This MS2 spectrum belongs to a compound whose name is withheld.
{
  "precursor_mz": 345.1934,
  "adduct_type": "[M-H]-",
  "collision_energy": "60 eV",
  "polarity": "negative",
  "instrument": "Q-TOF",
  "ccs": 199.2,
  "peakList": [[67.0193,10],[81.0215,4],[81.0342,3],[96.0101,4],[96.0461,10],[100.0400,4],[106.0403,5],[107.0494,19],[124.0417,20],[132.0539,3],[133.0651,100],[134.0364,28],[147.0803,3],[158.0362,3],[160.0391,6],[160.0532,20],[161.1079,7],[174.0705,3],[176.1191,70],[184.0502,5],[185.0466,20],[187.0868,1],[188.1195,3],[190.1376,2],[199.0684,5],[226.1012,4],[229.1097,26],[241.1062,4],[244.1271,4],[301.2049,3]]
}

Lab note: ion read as [M-H]-, so M = 345.1934 + 1.0073 = 346.2007 Da.
My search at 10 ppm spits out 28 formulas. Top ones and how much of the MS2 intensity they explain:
C18H26N4O3 +0.5 ppm, 97%
C16H31N2O4P -4.2 ppm, 95%
C11H23FN10O2 +5.0 ppm, 93%
C14H22N10O +8.3 ppm, 90%
Given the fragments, C18H26N4O3 is the most plausible formula (+0.5 ppm; RDBE 8).
Fragment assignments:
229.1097 C12H13N4O-, loss of C6H12O2
185.0466 C9H5N4O-, loss of C9H20O2
176.1191 C10H14N3-, loss of C8H11NO3
160.0532 C8H6N3O-, loss of C10H19NO2
134.0364 C6H4N3O-, loss of C12H21NO2
124.0417 C6H6NO2-, loss of C12H19N3O
96.0461 C5H6NO-, loss of C13H19N3O2
Fragment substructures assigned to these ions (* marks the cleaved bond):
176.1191 *Nc1ccc(N2CCCCC2)nc1
124.0417 *OC(=O)N1CCCC(*)C1
The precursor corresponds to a C18H26N4O3 species with structure COC(=O)N1CCCC(C(=O)Nc2ccc(N3CCCCC3)nc2)C1.
